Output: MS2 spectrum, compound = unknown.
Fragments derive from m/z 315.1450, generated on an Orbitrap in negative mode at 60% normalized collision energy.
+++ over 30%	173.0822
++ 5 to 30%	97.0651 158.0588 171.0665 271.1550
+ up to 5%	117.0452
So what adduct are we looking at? [M-H]-
Neutral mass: 316.1535
Formula, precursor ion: C16H19N4O3-
Major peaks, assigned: 173.0822 C9H9N4-; 158.0588 C8H6N4-; 97.0651 C6H9O-
Suggest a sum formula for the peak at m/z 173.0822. C9H9N4-
Which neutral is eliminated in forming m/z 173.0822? C7H10O3
MolecularFormula: C16H20N4O3
RDBE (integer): 9
Key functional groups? carboxylic acid; amide; benzene ring
Give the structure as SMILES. Cn1cnnc1-c1cccc(NC(=O)CC(C)(C)CC(=O)O)c1
